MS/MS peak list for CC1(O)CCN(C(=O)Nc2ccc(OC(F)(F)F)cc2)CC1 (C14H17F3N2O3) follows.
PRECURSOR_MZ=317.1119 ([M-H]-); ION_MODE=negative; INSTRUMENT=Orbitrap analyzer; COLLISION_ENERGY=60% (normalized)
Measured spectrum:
176.0323 = 139; 163.0176 = 39; 162.0378 = 56; 110.0410 = 36; 98.0607 = 41 (C5H8NO-); 84.9902 = 1000 (CF3O-); 69.0341 = 134 (C4H5O-); 57.0341 = 287 (C3H5O-); 44.9977 = 117; 41.0028 = 96 (C2HO-)
